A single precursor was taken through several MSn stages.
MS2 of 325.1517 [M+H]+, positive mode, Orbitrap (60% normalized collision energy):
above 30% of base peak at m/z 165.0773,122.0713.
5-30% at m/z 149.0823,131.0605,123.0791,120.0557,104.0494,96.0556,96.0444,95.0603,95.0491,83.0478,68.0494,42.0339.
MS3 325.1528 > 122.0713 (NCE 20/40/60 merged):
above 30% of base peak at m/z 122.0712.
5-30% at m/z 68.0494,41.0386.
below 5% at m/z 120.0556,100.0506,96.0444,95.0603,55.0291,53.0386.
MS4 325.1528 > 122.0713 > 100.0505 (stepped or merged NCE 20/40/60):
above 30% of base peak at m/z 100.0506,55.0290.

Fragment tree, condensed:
C15H17N8O+ -(C9H9N5O)-> C6H8N3+
{"formula": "C15H16N8O", "smiles": "O=C(Cn1nnc(-c2ccccc2)n1)NC1CCc2ncnn2C1"}
